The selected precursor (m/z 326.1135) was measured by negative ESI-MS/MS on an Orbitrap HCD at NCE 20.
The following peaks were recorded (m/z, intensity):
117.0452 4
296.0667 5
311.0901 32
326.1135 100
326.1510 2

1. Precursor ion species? [M-H]-
2. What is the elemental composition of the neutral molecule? C17H17N3O4
3. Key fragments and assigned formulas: 311.0901 C16H13N3O4-; 296.0667 C15H10N3O4-; 117.0452 C7H5N2-
4. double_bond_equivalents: 11
5. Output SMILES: c1ccc2c(C(=O)Nc3cc(OC)c(OC)c(OC)c3)n[nH]c2c1
6. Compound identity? N-(3,4,5-trimethoxyphenyl)-1H-indazole-3-carboxamide
